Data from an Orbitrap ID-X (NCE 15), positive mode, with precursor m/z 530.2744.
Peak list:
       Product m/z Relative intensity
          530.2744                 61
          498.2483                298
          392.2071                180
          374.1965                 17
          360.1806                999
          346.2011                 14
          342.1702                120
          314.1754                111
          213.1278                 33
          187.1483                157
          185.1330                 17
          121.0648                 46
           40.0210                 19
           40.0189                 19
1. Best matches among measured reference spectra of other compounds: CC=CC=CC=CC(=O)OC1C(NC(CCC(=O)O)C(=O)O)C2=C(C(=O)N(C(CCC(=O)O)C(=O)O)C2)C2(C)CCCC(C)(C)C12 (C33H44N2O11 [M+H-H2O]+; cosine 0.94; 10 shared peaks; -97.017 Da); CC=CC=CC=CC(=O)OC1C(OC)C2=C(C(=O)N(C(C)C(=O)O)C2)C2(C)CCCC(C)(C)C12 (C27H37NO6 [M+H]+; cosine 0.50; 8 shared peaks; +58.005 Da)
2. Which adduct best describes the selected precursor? [M+H]+
3. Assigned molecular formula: C29H39NO8
4. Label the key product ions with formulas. 498.2483 C28H36NO7+, 392.2071 C21H30NO6+, 360.1806 C20H26NO5+, 342.1702 C20H24NO4+, 187.1483 C14H19+
5. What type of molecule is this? Organic acids and derivatives > Carboxylic acids and derivatives > Amino acids, peptides, and analogues
6. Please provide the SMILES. CC=CC=CC=CC(=O)OC1C(OC)C2=C(C(=O)N(C(CCC(=O)O)C(=O)O)C2)C2(C)CCCC(C)(C)C12
